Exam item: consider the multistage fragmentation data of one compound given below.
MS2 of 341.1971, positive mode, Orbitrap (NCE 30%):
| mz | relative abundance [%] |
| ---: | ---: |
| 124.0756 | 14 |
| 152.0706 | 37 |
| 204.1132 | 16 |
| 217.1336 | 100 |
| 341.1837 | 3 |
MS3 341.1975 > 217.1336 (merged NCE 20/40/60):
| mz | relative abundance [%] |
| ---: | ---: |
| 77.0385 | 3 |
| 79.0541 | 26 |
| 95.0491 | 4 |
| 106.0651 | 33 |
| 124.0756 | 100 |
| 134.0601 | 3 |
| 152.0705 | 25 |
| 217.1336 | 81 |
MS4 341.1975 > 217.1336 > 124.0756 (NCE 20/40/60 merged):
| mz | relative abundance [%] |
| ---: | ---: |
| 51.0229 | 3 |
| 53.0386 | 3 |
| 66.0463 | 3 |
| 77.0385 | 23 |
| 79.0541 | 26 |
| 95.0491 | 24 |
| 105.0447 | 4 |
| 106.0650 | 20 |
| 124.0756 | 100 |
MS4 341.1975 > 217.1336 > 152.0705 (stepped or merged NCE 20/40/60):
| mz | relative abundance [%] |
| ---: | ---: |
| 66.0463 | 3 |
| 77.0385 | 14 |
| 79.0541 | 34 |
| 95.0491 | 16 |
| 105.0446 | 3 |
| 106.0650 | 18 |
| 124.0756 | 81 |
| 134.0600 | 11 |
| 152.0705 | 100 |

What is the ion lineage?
C19H25N4O2+ -(C6H8N2O)-> C13H17N2O+
Adduct	[M+H]+
Formula	C19H24N4O2
Smiles	Cc1cnc(C(=O)N2CCCCC2c2nnc(C3CCC3)o2)c(C)c1
